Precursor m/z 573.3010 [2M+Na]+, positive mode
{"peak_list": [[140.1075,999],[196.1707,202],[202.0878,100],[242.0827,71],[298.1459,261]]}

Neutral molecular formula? C13H25NO3S
Key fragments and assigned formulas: 298.1459 C13H25NNaO3S+; 242.0827 C9H17NNaO3S+; 202.0878 C7H17NNaO2S+; 196.1707 C12H22NO+; 140.1075 C8H14NO+
Structure, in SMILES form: CC1(C)CC1C(=O)N(CCS(C)(=O)=O)C(C)(C)C
Instrument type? Bruker timsTOF Pro 2
Collision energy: 60 eV
Collision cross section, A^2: 235.6
